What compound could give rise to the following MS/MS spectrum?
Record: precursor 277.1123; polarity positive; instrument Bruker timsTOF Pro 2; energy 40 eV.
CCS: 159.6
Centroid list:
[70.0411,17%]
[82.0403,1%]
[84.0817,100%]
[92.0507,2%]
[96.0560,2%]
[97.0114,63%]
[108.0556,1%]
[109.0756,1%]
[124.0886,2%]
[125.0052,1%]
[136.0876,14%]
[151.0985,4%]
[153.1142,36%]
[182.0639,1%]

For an [M+H]+ ion, the uncharged species has mass 277.1123 - 1.0073 = 276.1050 Da.
Formula: C13H16N4OS, +2.0 ppm, RDBE 8 (one of 24 candidates at 10 ppm).
Reading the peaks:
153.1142 C7H13N4+, loss of C6H4OS
136.0876 C7H10N3+, loss of C6H7NOS
97.0114 C5H5S+, loss of C8H12N4O
84.0817 C5H10N+, loss of C8H7N3OS; tetrahydropyridinium (piperidine type)
70.0411 C2H4N3+, loss of C11H13NOS
Best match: C1CCCN(C(=O)Cc2cccs2)C1c1nc[nH]n1 [C13H16N4OS]
